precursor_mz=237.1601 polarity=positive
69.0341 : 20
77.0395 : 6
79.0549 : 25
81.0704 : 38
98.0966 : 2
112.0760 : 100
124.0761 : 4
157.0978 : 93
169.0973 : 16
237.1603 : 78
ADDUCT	[M+H-CH3OH]+
FORMULA	C14H24N2O3
FRAGMENTS	169.0973 C8H13N2O2+, 157.0978 C7H13N2O2+, 124.0761 C7H10NO+, 112.0760 C6H10NO+, 81.0704 C6H9+, 79.0549 C6H7+, 77.0395 C6H5+, 69.0341 C4H5O+
SMILES	C(=O)(NCCC1(OC)CCC1)C1CC(C)CC(=O)N1
INSTRUMENT	Bruker timsTOF Pro 2
COLLISION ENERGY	20/40/60 eV combined
CCS	169.8
